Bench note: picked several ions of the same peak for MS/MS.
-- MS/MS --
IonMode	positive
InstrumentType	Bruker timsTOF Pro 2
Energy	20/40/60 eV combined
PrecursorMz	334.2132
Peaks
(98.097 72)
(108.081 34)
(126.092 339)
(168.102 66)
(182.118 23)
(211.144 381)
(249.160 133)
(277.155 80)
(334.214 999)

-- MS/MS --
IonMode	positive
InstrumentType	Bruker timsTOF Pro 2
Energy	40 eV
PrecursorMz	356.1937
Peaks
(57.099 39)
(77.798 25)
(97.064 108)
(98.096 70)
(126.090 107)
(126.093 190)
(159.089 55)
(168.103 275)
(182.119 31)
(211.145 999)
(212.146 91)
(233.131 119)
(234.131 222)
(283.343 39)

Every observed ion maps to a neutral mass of 333.2059 from 334.2132 as [M+H]+; 333.2045 from 356.1937 as [M+Na]+.
Formula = C18H27N3O3
Fragments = from the [M+H]+ precursor, 277.155 C15H21N2O3+; 249.160 C14H21N2O2+; 211.144 C11H19N2O2+; 126.092 C7H12NO+; 98.097 C6H12N+
Name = N-cyclopropyl-2-hydroxy-2-{1-[(4,5,6,7-tetrahydro-1,2-benzoxazol-3-yl)methyl]piperidin-4-yl}acetamide
Smiles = O=C(NC1CC1)C(O)C1CCN(Cc2noc3c2CCCC3)CC1
